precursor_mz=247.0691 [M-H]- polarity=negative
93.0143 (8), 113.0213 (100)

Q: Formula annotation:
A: C13H10F2N2O
Q: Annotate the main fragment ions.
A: 113.0213 C6H3F2-, 93.0143 C6H2F-
Q: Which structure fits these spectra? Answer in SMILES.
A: Cc1cnccc1NC(=O)c1c(F)cccc1F
Q: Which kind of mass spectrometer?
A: Bruker timsTOF Pro 2
Q: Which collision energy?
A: 20 eV
Q: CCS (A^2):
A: 153.1
